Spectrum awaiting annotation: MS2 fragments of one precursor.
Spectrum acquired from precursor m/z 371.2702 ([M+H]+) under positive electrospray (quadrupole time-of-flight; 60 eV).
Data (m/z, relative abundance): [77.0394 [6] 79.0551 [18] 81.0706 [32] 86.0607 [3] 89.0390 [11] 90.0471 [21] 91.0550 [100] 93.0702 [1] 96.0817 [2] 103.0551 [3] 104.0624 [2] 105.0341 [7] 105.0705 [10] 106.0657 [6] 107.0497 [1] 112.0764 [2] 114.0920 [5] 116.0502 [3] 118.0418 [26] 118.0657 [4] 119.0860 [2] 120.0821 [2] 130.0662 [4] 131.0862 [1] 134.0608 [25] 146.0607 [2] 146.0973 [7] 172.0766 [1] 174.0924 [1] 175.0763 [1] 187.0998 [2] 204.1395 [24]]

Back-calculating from [M+H]+, 371.2702 - 1.0073 yields a neutral mass of 370.2629 Da.
Filtering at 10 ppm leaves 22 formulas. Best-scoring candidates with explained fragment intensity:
C16H34N8S +0.6 ppm, 67%
C23H34N2O2 +2.4 ppm, 99%
C16H31FN8O +6.6 ppm, 96%
C19H30N8 +9.7 ppm, 69%
C16H31FN8O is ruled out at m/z 175.0763, a fragment that C23H34N2O2 explains as C11H11O2+.
Most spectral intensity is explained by C23H34N2O2; it sits at +2.4 ppm with RDBE 8.
What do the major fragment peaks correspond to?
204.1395 C13H18NO+, loss of C10H17NO
134.0608 C8H8NO+, loss of C15H27NO
118.0418 C8H6O+, loss of C15H29N2O
105.0705 C8H9+, loss of C15H26N2O2
91.0550 C7H7+, loss of C16H28N2O2; benzyl/tropylium
90.0471 C7H6+, loss of C16H29N2O2
89.0390 C7H5+, loss of C16H30N2O2
81.0706 C6H9+, loss of C17H26N2O2
79.0551 C6H7+, loss of C17H28N2O2
In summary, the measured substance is CC1CN(C(=O)c2ccc(CNC3CCCCC3C3CC3)cc2)CC(C)O1, of composition C23H34N2O2.
